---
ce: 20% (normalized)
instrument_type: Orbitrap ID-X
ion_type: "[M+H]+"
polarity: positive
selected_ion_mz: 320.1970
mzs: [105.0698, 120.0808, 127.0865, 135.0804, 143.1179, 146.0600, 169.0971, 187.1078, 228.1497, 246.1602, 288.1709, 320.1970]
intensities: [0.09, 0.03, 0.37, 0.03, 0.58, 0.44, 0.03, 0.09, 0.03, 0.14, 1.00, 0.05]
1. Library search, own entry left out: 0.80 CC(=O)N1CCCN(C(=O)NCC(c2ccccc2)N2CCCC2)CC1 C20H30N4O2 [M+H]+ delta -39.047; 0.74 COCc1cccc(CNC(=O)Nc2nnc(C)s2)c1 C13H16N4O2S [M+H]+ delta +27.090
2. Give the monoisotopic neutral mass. 319.1896
3. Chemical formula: C17H25N3O3
4. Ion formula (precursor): C17H26N3O3+
5. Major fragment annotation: 288.1709 C16H22N3O2+; 146.0600 C9H8NO+; 143.1179 C7H15N2O+
6. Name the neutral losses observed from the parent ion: CH4O (methanol) to 288.1709
7. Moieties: amide; methoxy; urea; benzene ring
8. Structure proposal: COCc1ccccc1CNC(=O)N1CCCN(C(C)=O)CC1
